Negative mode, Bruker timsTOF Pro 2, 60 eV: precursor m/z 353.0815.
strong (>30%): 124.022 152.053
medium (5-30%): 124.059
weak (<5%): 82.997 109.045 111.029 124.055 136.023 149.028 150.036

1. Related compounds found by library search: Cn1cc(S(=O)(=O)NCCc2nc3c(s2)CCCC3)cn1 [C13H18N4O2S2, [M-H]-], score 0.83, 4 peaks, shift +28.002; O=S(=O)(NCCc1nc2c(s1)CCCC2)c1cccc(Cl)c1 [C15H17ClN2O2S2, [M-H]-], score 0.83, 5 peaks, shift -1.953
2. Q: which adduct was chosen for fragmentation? [M-H]-
3. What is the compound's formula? C16H19FN2O2S2
4. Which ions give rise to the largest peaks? 152.053 C8H10NS-, 136.023 C7H6NS-, 124.022 C6H6NS-, 109.045 C7H6F-
5. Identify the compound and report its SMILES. Cc1ccc(F)c(S(=O)(=O)NCCc2nc3c(s2)CCCC3)c1
